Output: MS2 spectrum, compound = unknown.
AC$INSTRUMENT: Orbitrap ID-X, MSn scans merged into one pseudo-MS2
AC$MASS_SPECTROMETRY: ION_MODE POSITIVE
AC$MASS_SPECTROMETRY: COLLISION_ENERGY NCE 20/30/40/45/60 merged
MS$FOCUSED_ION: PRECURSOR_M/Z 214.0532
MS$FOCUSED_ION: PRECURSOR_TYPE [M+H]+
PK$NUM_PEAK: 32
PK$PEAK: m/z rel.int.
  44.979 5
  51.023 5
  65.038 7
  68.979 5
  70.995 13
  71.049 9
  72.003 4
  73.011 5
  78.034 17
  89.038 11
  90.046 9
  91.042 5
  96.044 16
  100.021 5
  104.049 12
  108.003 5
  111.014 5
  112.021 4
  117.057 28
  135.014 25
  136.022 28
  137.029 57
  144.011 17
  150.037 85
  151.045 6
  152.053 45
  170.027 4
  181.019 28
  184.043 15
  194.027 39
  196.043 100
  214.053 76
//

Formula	C9H11NO3S
Groups	carboxylic acid; thiazole
Smiles	Cc1nc(C2CCCO2)sc1C(=O)O
